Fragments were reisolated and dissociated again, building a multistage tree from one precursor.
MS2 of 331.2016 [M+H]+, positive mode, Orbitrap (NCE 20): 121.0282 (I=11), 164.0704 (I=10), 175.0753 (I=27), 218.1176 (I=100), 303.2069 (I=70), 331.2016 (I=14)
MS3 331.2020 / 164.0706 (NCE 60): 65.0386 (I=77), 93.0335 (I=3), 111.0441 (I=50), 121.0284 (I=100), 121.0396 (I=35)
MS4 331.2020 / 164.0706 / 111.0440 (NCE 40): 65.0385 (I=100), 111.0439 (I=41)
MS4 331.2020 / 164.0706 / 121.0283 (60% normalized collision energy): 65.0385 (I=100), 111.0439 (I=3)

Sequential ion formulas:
C19H27N2O3+, minus C10H17NO gives C9H10NO2+, minus C3H3N gives C6H7O2+
C19H27N2O3+, minus C10H17NO gives C9H10NO2+, minus C2H5N gives C7H5O2+
{"formula": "C19H26N2O3", "smiles": "CC(C)CC1C(=O)NCCN1C(=O)c1ccc(OCC2CC2)cc1"}
